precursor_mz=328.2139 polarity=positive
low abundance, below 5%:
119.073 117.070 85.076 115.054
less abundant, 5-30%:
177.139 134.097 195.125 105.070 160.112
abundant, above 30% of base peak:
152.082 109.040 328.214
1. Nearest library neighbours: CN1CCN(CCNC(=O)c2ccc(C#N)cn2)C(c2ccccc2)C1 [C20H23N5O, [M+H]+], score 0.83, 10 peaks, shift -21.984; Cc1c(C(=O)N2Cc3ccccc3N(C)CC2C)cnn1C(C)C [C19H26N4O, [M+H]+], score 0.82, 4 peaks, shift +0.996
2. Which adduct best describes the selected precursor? [M+H]+
3. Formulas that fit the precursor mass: C18H25N5O (+2.2 ppm), C17H30ClN3O (-3.4 ppm), C13H31FN3O3P (-6.4 ppm), C14H31ClFN3O2 (-6.9 ppm), C15H29N5OS (-8.1 ppm); 17 CHNOPSFCl formulas within 10 ppm
4. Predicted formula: C18H25N5O
5. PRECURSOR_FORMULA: C18H26N5O+
6. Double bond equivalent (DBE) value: 9
7. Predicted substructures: amide, tertiary amine, benzene ring, piperazine, pyrazole
8. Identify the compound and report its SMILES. CN1CCN(CCNC(=O)c2ccnn2C)C(c2ccccc2)C1
9. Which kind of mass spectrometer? Bruker timsTOF Pro 2
10. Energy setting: stepped 20/40/60 eV
11. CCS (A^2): 178.3
